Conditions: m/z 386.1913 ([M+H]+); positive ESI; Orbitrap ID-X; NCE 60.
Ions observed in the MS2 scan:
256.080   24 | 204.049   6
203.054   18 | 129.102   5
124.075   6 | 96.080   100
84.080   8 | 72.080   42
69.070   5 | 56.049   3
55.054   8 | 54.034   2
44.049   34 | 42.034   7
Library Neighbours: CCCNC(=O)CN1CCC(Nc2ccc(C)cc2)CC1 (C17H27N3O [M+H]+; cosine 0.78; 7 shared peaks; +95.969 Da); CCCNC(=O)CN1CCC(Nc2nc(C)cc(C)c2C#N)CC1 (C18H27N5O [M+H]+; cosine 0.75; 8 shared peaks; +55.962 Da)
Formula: C16H22F3N7O
Precursor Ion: C16H23F3N7O+
Fragments: 96.080 C6H10N+, 72.080 C4H10N+, 44.049 C2H6N+
Smiles: CCCNC(=O)CN1CCC(Nc2cc(C(F)(F)F)nc3ncnn23)CC1
